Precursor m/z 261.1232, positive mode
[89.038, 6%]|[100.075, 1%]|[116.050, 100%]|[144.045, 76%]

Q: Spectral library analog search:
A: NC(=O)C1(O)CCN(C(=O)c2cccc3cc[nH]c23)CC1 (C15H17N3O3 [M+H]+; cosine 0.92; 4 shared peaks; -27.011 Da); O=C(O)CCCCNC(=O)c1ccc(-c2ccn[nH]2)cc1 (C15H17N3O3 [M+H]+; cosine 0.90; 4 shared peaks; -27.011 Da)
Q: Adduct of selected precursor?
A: [M+H]+
Q: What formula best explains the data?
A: C14H16N2O3
Q: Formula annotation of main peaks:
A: 144.045 C9H6NO+, 116.050 C8H6N+
Q: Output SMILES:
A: CC(CCC(=O)O)NC(=O)c1cccc2cc[nH]c12
Q: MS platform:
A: Bruker timsTOF Pro 2
Q: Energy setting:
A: 40 eV
Q: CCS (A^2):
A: 160.1
